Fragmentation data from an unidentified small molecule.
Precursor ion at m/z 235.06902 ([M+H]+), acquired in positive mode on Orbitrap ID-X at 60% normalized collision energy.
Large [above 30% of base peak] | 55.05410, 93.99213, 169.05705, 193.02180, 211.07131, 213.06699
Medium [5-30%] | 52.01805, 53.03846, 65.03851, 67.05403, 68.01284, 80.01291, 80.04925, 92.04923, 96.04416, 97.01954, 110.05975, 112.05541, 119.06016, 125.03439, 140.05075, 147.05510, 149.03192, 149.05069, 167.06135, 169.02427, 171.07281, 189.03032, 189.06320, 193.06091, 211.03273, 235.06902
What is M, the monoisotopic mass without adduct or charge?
234.0616
Which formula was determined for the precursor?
C9H10F3N2O2+
Identify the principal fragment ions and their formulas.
193.02180 C6H4F3N2O2+, 189.06320 C8H8F3N2+, 171.07281 C8H9F2N2+, 169.05705 C8H7F2N2+, 167.06135 C8H8FN2O+, 119.06016 C7H7N2+, 93.99213 C4NO2+, 55.05410 C4H7+
Ion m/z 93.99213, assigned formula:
C4NO2+
What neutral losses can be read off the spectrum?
CH2O2 (formic acid (or H2O + CO)) to 189.06320
Formula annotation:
C9H9F3N2O2
Rings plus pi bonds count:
5
Substructures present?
carboxylic acid; imidazole; trifluoromethyl
Give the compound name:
2-(trifluoromethyl)-5H,6H,7H,8H-imidazo[1,2-a]pyridine-3-carboxylic acid
Write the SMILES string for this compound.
O=C(O)c1c(C(F)(F)F)nc2n1CCCC2
